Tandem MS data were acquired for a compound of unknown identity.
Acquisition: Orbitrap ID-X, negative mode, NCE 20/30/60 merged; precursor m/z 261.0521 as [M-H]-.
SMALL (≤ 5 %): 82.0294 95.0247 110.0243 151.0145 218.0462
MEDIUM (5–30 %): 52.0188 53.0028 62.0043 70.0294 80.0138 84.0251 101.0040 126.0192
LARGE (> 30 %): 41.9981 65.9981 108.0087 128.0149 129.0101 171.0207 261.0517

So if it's [M-H]-, the molecule itself is 261.0521 + 1.0073 = 262.0594 Da.
Against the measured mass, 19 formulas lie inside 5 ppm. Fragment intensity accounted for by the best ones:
C12H10N2O5 +1.5 ppm, 54%
C10H12F2N2O2S +2.4 ppm, 82%
C9H11FN2O6 -2.8 ppm, 100%
C13H6N6O -3.6 ppm, 38%
C7H11ClN6O3 +4.8 ppm, 54%
C9H11FN2O6 is favoured by the fragmentation data (-2.8 ppm; RDBE 5).
Fragment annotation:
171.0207 C6H4FN2O3-, loss of C3H6O3
129.0101 C4H2FN2O2-, loss of an anhydropentose (C5H8O4)
128.0149 C5H3FNO2-, loss of C4H7NO4
108.0087 C5H2NO2-, loss of C4H8FNO4
95.0247 C4H3N2O-, loss of C5H7FO5
53.0028 C3HO-, loss of C6H9FN2O5
41.9981 CNO-, loss of C8H10FNO5; cyanate
Parts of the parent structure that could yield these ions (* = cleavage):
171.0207 *C(O)C(*)n1cc(F)c(=O)[nH]c1=O
129.0101 *n1cc(F)c(=O)[nH]c1=O
Is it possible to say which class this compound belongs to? Nucleosides, nucleotides, and analogues > Pyrimidine nucleosides
The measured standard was 5-Fluorouridine (C9H11FN2O6), SMILES c1c(F)c(=O)[nH]c(=O)n1C1OC(CO)C(O)C1O.
